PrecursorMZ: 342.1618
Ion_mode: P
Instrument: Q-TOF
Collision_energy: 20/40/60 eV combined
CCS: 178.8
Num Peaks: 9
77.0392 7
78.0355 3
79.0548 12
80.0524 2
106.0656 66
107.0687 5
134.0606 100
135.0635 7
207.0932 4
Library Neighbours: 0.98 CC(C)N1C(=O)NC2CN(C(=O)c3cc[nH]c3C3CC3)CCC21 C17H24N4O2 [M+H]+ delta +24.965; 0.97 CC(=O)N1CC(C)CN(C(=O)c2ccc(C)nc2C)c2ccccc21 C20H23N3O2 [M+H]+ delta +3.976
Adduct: [M+H]+
Neutral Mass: 341.1540
Candidate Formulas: C19H20FN3O2 (+1.7 ppm), C15H26ClF2NO3 (-7.0 ppm), C13H25ClFN3O4 (+8.1 ppm), C9H24ClN9OS (+9.4 ppm); 44 CHNOPSFCl formulas within 10 ppm
Formula: C19H20FN3O2
Fragments: 207.0932 C11H12FN2O+; 134.0606 C8H8NO+; 106.0656 C7H8N+
Smiles: C1(n2cccc2C(=O)N(C)C2CCN(c3ccccc3F)C2=O)CC1
